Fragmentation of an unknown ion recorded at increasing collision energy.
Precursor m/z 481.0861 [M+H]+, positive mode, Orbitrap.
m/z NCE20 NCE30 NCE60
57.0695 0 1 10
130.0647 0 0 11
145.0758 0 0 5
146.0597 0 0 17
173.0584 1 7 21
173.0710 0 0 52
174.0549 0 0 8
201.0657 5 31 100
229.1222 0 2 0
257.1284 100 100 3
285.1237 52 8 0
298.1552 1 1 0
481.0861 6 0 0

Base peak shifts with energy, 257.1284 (C15H17N2O2+) first, then 201.0657 (C11H9N2O2+) at the top of the ramp.
formula	C23H21BrN4O3
name	2-{[3-(2-BROMOPHENYL)-1,2,4-OXADIAZOL-5-YL]METHYL}-6-(4-BUTOXYPHENYL)-2,3-DIHYDROPYRIDAZIN-3-ONE
smiles	CCCCOc1ccc(-c2ccc(=O)n(Cc3nc(-c4ccccc4Br)no3)n2)cc1
